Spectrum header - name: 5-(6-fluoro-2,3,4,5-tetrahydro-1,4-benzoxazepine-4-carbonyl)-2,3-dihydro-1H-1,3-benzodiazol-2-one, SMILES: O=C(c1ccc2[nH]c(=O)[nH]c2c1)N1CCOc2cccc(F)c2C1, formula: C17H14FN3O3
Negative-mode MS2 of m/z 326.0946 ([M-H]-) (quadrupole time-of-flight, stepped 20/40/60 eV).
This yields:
up to 5%: 124.0323 158.0351 166.0671
5 to 30%: 132.0321 133.0404 159.0558
over 30%: 202.0623 326.0959
